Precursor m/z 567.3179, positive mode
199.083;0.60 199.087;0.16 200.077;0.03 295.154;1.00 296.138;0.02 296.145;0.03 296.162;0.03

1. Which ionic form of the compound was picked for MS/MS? [2M+Na]+
2. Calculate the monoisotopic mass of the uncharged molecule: 272.1637
3. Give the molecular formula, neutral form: C15H20N4O
4. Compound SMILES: Cc1ccnc(NC(=O)CC(C)n2nc(C)cc2C)c1
5. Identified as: 3-(3,5-dimethyl-1H-pyrazol-1-yl)-N-(4-methylpyridin-2-yl)butanamide
6. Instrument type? Bruker timsTOF Pro 2
7. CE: stepped 20/40/60 eV
8. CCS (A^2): 250.4
